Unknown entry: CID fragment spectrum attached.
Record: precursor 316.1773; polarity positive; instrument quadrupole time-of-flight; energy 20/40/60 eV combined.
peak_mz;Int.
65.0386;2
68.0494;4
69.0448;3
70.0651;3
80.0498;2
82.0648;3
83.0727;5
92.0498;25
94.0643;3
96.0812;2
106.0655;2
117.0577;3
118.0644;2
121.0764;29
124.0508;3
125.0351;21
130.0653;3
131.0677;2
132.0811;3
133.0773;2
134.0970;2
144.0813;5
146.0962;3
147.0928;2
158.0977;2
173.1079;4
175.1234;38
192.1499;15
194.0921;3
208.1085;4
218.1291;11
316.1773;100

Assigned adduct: [M+H]+. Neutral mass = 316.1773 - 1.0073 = 315.1700 Da.
There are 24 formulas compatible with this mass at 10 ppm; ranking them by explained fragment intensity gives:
C16H21N5O2 +1.6 ppm, 96%
C11H22ClN9 +4.3 ppm, 91%
C13H22FN5O3 -2.0 ppm, 88%
C14H20F3N5 +9.3 ppm, 88%
Note: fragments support C16H21N5O2 best. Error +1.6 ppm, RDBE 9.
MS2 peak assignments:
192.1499 C11H18N3+, loss of C5H4N2O2
175.1234 C11H15N2+, loss of C5H7N3O2
125.0351 C5H5N2O2+, loss of C11H17N3
121.0764 C7H9N2+, loss of C9H13N3O2
92.0498 C6H6N+, loss of C10H16N4O2
Annotated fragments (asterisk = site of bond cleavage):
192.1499 *NC1CCN(Cc2ccccn2)CC1
175.1234 *C1CCN(Cc2ccccn2)CC1
125.0351 *C(=O)c1cn(C)c(=O)[nH]1
92.0498 *Cc1ccccn1
In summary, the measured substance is n1(C)cc(C(=O)NC2CCN(Cc3ccccn3)CC2)[nH]c1=O, of composition C16H21N5O2.
